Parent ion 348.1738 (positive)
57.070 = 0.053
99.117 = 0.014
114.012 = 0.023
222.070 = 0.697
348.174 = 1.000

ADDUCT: [M+H]+
NEUTRAL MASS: 347.1667
FORMULA: C18H25N3O2S
FRAGMENTS: 222.070 C10H12N3OS+; 57.070 C4H9+
SMILES: C(=O)(Nc1nnc(Cc2ccc(OC)cc2)s1)C(CC)CCCC
INSTRUMENT: Orbitrap ID-X
COLLISION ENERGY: NCE 20
